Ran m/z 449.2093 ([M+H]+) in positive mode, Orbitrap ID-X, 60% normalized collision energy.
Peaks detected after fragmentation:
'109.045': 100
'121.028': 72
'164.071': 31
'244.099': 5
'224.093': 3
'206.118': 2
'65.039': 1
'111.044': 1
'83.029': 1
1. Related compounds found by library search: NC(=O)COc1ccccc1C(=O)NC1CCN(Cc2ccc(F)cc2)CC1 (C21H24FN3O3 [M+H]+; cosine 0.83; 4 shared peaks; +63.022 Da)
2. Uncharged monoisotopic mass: 448.2023
3. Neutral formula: C24H25FN6O2
4. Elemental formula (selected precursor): C24H26FN6O2+
5. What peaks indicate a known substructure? 109.045 = fluorobenzyl
6. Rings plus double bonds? 15
7. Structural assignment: CC(C)Oc1ccc(C(=O)NCCn2ncc3c(NCc4ccc(F)cc4)ncnc32)cc1
